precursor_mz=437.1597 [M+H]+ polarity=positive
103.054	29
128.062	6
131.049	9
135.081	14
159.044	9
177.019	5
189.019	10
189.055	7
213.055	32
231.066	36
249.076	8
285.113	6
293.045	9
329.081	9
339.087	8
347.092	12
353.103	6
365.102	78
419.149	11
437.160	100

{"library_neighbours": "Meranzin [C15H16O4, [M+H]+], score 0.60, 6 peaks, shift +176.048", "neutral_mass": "436.1522", "candidate_formulas": "C25H24O7 (+0.5 ppm), C24H19F3N4O (+3.0 ppm), C13H28N2O14 (-3.7 ppm), C20H26Cl2N6O (-4.8 ppm); 117 CHNOPSFCl formulas within 5 ppm", "formula": "C25H24O7", "fragments": "365.102 C21H17O6+; 231.066 C13H11O4+; 213.055 C13H9O3+", "class": "Isoflavans", "np_class": "Shikimates and Phenylpropanoids / Isoflavonoids", "name": "Erysenegalensein J", "smiles": "CC(C)=CCc1c2c(c(O)c3c1OC1Oc4cc(O)ccc4C1(O)C3=O)C=CC(C)(C)O2", "reported_from": "Erythrina senegalensis", "instrument": "Orbitrap ID-X, MSn scans merged into one pseudo-MS2", "collision_energy": "stepped or merged NCE 20/40/45/60"}
